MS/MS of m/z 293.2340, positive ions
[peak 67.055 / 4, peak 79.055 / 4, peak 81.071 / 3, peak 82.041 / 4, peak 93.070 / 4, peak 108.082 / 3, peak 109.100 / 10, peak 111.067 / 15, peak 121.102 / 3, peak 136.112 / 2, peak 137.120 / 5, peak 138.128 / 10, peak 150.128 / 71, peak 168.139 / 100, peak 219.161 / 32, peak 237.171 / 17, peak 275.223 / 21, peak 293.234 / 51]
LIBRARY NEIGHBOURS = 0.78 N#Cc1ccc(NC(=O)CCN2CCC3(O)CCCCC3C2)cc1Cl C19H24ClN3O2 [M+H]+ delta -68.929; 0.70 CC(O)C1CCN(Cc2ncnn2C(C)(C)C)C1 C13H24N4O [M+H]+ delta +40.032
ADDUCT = [M+H]+
NEUTRAL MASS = 292.2263
CANDIDATE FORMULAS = C16H28N4O (+1.4 ppm), C13H29FN4O2 (-2.5 ppm), C15H32O5 (+6.0 ppm), C9H25FN10 (+6.7 ppm); 6 CHNOPSFCl formulas within 10 ppm
FORMULA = C16H28N4O
FRAGMENTS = 275.223 C16H27N4+, 237.171 C12H21N4O+, 219.161 C12H19N4+, 168.139 C10H18NO+, 150.128 C10H16N+
RDBE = 5
SMILES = CC(C)(C)n1ncnc1CN1CCC2(O)CCCCC2C1
INSTRUMENT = Bruker timsTOF Pro 2
COLLISION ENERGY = 20/40/60 eV combined
CCS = 174.2
